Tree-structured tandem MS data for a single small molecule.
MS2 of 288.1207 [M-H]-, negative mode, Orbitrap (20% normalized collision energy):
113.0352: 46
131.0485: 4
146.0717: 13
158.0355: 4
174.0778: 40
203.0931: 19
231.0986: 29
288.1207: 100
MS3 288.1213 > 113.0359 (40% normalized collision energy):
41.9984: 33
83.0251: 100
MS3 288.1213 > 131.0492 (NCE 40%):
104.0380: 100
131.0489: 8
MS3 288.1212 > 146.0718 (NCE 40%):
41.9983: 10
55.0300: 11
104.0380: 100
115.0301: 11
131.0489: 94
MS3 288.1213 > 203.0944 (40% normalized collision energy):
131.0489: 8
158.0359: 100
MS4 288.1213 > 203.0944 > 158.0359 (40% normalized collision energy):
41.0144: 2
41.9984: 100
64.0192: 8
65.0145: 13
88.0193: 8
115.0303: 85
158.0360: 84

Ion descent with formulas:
C12H14N7O2- -(C8H9N5)-> C4H5N2O2-
{"formula": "C12H15N7O2", "smiles": "Cn1nnnc1-c1cccc(NC(=O)CNC(=O)CN)c1"}
